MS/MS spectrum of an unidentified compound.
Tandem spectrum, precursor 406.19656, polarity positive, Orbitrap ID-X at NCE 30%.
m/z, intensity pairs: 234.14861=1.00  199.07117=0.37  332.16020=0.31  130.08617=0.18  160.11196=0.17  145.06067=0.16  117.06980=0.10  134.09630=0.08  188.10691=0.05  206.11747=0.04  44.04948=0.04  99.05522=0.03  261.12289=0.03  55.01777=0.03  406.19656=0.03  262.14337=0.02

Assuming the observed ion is [M+H]+, M is 406.19656 - 1.0073 = 405.1893 Da.
Only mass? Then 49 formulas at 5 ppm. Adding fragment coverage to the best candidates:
C15H28ClN7O4 +0.4 ppm, 96%
C14H28N7O5P +0.8 ppm, 99%
C18H29F2N3O3S -1.2 ppm, 100%
C20H27N3O6 -1.7 ppm, 100%
C13H24FN9O5 +2.1 ppm, 100%
Parsimony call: C20H27N3O6 (-1.7 ppm, RDBE 9) beats C13H24FN9O5, which covers the fragments equally but needs more heteroatom kinds.
Annotated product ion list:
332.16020 C17H22N3O4+, loss of C3H6O2
234.14861 C14H20NO2+, loss of C6H8N2O4
199.07117 C8H11N2O4+, loss of C12H17NO2
160.11196 C11H14N+, loss of C9H14N2O6
145.06067 C5H9N2O3+, loss of C15H19NO3
130.08617 C6H12NO2+, loss of C14H16N2O4
117.06980 C9H9+, loss of C11H19N3O6
Give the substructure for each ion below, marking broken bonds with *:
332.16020 *C(CCc1ccccc1)NC(C)C(=O)N1C(=O)N(C)CC1C(=O)O
234.14861 *C(C)NC(CCc1ccccc1)C(=O)OCC
199.07117 *C(C)C(=O)N1C(=O)N(C)CC1C(=O)O
160.11196 *C(C)NC(*)CCc1ccccc1
Result: imidapril | C20H27N3O6 | CCOC(=O)C(CCc1ccccc1)NC(C)C(=O)N1C(=O)N(C)CC1C(=O)O
